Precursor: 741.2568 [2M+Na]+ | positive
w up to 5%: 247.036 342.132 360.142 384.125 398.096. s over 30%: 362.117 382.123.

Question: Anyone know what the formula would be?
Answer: C20H19F2NO3
Question: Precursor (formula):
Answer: C40H38F4N2NaO6+
Question: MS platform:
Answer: Bruker timsTOF Pro 2
Question: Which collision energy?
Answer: 40 eV
Question: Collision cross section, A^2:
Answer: 257.0
